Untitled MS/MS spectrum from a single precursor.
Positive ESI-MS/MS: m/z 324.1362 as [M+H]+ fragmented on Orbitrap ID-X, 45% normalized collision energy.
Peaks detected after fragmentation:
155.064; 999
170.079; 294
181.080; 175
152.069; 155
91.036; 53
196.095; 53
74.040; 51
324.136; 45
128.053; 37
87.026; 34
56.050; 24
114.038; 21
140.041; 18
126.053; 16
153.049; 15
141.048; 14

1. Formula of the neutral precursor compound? C13H20F3N3OS
2. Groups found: alcohol; tertiary amine; aniline nitrogen; piperazine; thiazole; trifluoromethyl
3. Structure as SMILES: CCc1cnc(N2CCN(CC(C)(O)C(F)(F)F)CC2)s1
